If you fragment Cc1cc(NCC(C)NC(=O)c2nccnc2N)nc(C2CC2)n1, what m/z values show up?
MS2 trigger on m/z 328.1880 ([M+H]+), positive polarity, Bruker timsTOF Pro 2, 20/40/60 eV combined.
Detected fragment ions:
67.0297 2
83.0607 5
94.0406 17
121.0518 44
122.0358 5
133.0769 5
148.0875 3
150.1035 37
163.1185 3
179.0936 16
190.1345 17
233.1398 6
310.1766 4
328.1888 100
